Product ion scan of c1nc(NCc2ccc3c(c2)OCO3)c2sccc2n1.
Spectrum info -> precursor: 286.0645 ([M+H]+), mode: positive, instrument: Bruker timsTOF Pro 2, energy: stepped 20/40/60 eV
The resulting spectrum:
- 77.039 (167) <C6H5+>
- 79.054 (44) <C6H7+>
- 105.034 (63) <C7H5O+>
- 135.044 (999) <C8H7O2+>
- 286.065 (245) <C14H12N3O2S+>
